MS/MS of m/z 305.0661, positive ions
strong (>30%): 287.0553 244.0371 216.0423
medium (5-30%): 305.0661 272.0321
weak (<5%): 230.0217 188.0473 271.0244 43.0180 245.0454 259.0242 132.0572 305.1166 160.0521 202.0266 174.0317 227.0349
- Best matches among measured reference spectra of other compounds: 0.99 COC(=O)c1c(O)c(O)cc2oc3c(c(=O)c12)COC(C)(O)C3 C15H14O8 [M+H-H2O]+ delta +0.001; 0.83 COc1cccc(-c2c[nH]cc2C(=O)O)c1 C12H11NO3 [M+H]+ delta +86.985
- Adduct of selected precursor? [M+H]+
- Enter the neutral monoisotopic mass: 304.0583
- Which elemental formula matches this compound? C15H12O7
- List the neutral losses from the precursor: H2O (water) to 287.0553
- SMILES: COc1cc2oc3c(c(=O)c2c(C(=O)O)c1O)COC(C)=C3
- MS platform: Orbitrap ID-X
- CE: merged NCE 15/20/60
